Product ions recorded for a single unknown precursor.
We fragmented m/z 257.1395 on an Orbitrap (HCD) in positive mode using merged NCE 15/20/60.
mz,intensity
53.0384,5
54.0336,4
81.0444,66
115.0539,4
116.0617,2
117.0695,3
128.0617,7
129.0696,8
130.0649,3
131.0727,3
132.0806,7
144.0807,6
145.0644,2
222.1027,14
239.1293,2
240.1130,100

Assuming [M+H]+, what neutral mass results? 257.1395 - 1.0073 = 256.1322 Da.
Tolerance 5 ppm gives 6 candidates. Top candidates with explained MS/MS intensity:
C14H16N4O -0.7 ppm, 94%
C14H24S2 +1.1 ppm, 2%
C6H18ClFN8 -1.9 ppm, 46%
C9H16F4N4 +4.3 ppm, 13%
Peak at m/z 239.1293: consistent with C14H15N4+ from C14H16N4O, impossible for C6H18ClFN8.
Looks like C14H16N4O is the answer: fragments fit, -0.7 ppm, RDBE 9.
Product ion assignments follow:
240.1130 C14H14N3O+, loss of ammonia (H3N)
222.1027 C14H12N3+, loss of H5NO
144.0807 C10H10N+, loss of C4H7N3O
132.0806 C9H10N+, loss of C5H7N3O
81.0444 C4H5N2+, loss of C10H12N2O
Substructure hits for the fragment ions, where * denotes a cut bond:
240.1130 *C1c2ccccc2CC1NC(=O)Cn1cccn1
132.0806 *C1Cc2ccccc2C1N
81.0444 *Cn1cccn1
Taken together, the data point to NC1c2ccccc2CC1NC(=O)Cn1cccn1 (C14H16N4O).
